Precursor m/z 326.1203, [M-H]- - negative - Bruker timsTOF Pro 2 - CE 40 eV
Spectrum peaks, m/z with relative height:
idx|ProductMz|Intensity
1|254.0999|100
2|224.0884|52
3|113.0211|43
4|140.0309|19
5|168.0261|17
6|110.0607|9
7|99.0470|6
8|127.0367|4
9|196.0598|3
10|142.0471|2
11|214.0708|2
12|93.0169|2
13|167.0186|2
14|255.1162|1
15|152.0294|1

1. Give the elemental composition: C16H19F2NO4
2. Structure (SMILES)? C1COCC(C(=O)N(CCC(=O)O)Cc2ccc(F)c(F)c2)C1
3. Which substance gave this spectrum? 3-{N-[(3,4-difluorophenyl)methyl]-1-(oxan-3-yl)formamido}propanoic acid
